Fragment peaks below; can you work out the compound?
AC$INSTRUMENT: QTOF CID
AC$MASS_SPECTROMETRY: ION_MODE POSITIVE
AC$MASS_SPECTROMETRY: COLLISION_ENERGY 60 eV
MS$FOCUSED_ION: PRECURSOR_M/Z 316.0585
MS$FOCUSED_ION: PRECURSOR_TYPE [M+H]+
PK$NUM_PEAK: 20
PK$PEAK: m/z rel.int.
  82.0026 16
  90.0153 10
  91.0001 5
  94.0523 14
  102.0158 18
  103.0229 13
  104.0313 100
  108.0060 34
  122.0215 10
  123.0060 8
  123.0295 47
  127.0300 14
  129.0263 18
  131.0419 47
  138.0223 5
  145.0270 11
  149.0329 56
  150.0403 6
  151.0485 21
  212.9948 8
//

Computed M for [M+H]+: 316.0585 - 1.0073 = 315.0512
Of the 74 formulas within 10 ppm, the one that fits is C9H12F3N3O4S (+3.7 ppm, RDBE 4).
Fragments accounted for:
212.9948 C5H4F3N2O2S+, loss of C4H9NO2
151.0485 C5H6F3N2+, loss of C4H7NO4S
149.0329 C5H4F3N2+, loss of C4H9NO4S
138.0223 C3H8NO3S+, loss of C6H5F3N2O
131.0419 C5H5F2N2+, loss of C4H8FNO4S
129.0263 C5H3F2N2+, loss of C4H10FNO4S
The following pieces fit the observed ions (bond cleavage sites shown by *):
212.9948 *S(=O)(=O)c1c(C(F)(F)F)cnn1C
151.0485 *c1c(C(F)(F)F)cnn1C
149.0329 *c1c(C(F)(F)F)cnn1C
We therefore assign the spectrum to FC(F)(F)c1cnn(C)c1S(=O)(=O)N(C)C(C)C(=O)O, a compound of formula C9H12F3N3O4S.
